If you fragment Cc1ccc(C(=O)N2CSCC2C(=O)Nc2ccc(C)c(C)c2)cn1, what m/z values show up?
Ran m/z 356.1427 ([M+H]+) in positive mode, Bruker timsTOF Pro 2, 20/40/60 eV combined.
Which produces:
92.0506 32 C6H6N+
120.0454 100 C7H6NO+
122.0612 3 C7H8NO+
134.0973 2 C9H12N+
207.0592 29 C10H11N2OS+
235.0544 22
356.1435 4 C19H22N3O2S+
CCS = 186.3
